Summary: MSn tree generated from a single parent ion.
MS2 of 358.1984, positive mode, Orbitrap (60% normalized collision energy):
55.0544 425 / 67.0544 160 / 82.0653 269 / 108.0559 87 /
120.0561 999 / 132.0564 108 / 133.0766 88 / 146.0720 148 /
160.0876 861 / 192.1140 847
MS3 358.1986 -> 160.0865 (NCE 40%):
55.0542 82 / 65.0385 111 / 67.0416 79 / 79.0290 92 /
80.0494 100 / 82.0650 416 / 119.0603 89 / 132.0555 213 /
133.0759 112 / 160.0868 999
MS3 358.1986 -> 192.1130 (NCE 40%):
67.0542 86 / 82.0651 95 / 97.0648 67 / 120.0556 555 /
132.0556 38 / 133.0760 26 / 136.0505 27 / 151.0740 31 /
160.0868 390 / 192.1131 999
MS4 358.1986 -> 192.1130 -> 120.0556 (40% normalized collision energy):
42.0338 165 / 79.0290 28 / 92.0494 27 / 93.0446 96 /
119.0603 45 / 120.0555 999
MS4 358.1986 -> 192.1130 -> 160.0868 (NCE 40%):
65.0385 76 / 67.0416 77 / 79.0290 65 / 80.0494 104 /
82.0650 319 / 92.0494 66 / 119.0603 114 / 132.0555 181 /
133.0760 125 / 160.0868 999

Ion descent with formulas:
C17H24N7O2+ -(C8H14N4O2)-> C9H10N3+
C17H24N7O2+ -(C7H10N4O)-> C10H14N3O+ -(C4H8O)-> C6H6N3+
C17H24N7O2+ -(C7H10N4O)-> C10H14N3O+ -(CH4O)-> C9H10N3+
{"adduct": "[M+H]+", "formula": "C17H23N7O2", "smiles": "COC1CC(CNC(=O)c2cn(CC3CC3)nn2)N(c2ccncn2)C1"}
